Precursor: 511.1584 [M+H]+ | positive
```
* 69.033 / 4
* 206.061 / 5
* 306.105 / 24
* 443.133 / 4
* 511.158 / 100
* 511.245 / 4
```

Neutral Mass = 510.1515
Candidate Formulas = C19H31Cl2F3N2O6 (0.0 ppm), C26H21F3N4O4 (-0.7 ppm), C11H28ClF4N8O6P (+3.4 ppm); 244 CHNOPSFCl formulas within 5 ppm
Formula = C26H21F3N4O4
Fragments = 443.133 C22H18F3N4O3+, 306.105 C15H14F2N3O2+, 206.061 C11H9FNO2+
Smiles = O=C(Nc1cc(Oc2cc(F)c(NC(=O)C3(C(=O)Nc4ccc(F)cc4)CC3)cc2F)ccn1)C1CC1
Name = Altiratinib
Instrument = Orbitrap ID-X
Collision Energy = NCE 20
